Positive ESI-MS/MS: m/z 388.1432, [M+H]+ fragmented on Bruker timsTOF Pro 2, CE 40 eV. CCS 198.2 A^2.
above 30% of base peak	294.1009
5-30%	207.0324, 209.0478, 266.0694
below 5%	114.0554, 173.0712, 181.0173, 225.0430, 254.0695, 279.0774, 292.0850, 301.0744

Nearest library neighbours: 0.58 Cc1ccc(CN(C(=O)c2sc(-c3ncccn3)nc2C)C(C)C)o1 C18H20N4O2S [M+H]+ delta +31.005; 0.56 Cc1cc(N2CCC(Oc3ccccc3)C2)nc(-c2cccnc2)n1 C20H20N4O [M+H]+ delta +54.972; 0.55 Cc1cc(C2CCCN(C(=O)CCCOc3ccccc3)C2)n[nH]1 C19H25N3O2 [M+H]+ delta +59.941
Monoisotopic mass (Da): 387.1350
Formulas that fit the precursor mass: C17H23ClFN3O4 (-0.5 ppm), C14H25F3N3O2PS (+0.5 ppm), C20H22ClN3O3 (+2.5 ppm), C13H19ClFN9O2 (+6.4 ppm); 110 CHNOPSFCl formulas within 10 ppm
Composition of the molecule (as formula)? C20H22ClN3O3
Fragment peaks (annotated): 294.1009 C14H17ClN3O2+, 266.0694 C12H13ClN3O2+, 209.0478 C10H10ClN2O+, 207.0324 C10H8ClN2O+, 173.0712 C10H9N2O+
Q: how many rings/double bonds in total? 11
functional_groups: amide, benzene ring, pyridine, morpholine, pyrrolidine, aryl chloride
Inferred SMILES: c1(Cl)cc(C(=O)N2CCOCC2)cnc1N1CCC(Oc2ccccc2)C1
Structure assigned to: 4-{5-chloro-6-[(3S)-3-phenoxypyrrolidin-1-yl]pyridine-3-carbonyl}morpholine
